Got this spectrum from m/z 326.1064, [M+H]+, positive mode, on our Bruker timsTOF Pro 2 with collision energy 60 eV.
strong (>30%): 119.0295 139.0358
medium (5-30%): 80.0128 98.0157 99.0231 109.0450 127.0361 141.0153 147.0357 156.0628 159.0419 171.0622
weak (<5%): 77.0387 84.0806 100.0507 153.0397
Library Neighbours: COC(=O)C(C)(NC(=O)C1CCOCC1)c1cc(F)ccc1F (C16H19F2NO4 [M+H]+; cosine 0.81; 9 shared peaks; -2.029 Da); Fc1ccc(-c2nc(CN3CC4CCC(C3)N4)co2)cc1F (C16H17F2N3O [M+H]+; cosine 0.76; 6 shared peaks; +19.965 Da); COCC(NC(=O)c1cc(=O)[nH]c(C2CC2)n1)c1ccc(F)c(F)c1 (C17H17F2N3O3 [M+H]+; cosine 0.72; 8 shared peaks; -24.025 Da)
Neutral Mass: 325.0986
Formula: C13H13F2N5O3
Fragments: 171.0622 C9H9F2O+; 156.0628 C8H8F2N+; 139.0358 C8H5F2+; 119.0295 C8H4F+; 109.0450 C7H6F+; 80.0128 C4H2NO+; 77.0387 C6H5+
Diagnostic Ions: 109.0450 = fluorobenzyl, 77.0387 = phenyl
Rdbe: 9
Groups: ester, amide, methoxy, benzene ring, aryl fluoride
Name: methyl 2-(2,5-difluorophenyl)-2-[2-(1H-1,2,3,4-tetrazol-1-yl)acetamido]propanoate
Smiles: COC(=O)C(C)(NC(=O)Cn1cnnn1)c1cc(F)ccc1F
